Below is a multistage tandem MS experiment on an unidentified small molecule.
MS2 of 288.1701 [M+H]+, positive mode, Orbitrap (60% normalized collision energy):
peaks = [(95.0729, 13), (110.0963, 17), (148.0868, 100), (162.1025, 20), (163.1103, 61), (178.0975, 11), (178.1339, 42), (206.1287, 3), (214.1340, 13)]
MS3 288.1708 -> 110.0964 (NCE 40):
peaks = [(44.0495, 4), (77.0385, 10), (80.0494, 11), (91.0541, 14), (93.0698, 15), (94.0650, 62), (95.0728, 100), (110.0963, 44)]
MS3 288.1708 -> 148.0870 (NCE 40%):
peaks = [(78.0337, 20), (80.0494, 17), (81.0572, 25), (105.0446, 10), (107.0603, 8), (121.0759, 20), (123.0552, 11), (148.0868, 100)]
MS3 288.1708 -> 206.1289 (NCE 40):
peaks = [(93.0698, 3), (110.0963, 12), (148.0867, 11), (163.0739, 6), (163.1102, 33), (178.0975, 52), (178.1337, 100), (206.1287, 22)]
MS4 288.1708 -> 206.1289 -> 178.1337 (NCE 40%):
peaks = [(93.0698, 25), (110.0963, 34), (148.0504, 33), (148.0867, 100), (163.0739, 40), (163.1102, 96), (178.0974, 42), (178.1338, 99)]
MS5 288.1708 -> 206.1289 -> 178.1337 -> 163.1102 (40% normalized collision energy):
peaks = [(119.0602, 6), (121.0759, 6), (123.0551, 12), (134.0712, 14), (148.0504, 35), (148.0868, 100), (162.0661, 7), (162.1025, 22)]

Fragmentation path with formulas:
C16H22N3O2+ -(C9H10N2O2)-> C7H12N+
C16H22N3O2+ -(C8H12O2)-> C8H10N3+
C16H22N3O2+ -(C5H6O)-> C11H16N3O+ -(CO)-> C10H16N3+ -(CH3)-> C9H13N3+
{"formula": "C16H21N3O2", "smiles": "CC(C)(C)c1ccnc(N2CCOC(c3ccco3)C2)n1"}
